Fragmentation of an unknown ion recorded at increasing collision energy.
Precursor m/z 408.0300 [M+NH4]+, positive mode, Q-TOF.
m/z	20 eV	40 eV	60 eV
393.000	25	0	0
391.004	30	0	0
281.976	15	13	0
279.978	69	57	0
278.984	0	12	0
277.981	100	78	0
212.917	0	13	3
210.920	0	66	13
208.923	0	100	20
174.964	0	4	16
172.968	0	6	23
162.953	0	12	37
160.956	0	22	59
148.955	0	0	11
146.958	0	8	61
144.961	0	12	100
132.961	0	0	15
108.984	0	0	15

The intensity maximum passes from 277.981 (C10H10Cl2NO2S+) at low energy to 144.961 (C6H3Cl2+) at high energy.
What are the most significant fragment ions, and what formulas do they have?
391.004 C13H13Cl2N4O4S+, 277.981 C10H10Cl2NO2S+, 208.923 C6H3Cl2O2S+, 144.961 C6H3Cl2+, 108.984 C6H2Cl+
From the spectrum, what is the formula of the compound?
C13H12Cl2N4O4S
Connectivity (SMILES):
NC(=O)c1noc(C2CCCN2S(=O)(=O)c2c(Cl)cccc2Cl)n1
